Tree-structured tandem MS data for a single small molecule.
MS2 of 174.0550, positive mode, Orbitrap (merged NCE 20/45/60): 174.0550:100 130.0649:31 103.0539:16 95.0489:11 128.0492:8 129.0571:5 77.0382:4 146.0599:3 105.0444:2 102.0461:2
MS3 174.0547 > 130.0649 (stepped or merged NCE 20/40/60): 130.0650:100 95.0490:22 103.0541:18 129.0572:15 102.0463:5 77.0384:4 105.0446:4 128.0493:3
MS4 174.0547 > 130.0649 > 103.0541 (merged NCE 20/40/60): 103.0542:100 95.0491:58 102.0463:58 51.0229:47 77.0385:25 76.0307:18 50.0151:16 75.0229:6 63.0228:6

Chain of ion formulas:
C10H8NO2+ -(CO2)-> C9H8N+ -(CHN)-> C8H7+
Adduct	[M+H]+
Formula	C10H7NO2
Smiles	c1cc(C(=O)O)c2cccnc2c1
Name	Quinoline-5-carboxylic acid
